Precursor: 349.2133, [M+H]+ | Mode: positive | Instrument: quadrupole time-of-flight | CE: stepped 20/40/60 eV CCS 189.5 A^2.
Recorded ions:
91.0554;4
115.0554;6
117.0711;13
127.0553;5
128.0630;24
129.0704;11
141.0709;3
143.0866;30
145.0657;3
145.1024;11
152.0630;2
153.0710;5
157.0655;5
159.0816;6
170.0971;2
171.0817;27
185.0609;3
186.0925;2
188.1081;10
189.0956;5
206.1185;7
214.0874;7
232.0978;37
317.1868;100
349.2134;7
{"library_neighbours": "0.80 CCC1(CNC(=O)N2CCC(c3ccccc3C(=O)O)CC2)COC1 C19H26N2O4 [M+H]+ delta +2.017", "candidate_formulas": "C19H28N2O4 (+3.2 ppm), C19H31ClF2O (+8.3 ppm), C15H30FN4O2P (-8.7 ppm); 30 CHNOPSFCl formulas within 10 ppm", "formula": "C19H28N2O4", "neutral_losses": "CH4O (methanol) to 317.1868", "rdbe": "7", "smiles": "CCC(C)(CNC(=O)N1CCC(c2ccccc2C(=O)O)CC1)OC"}
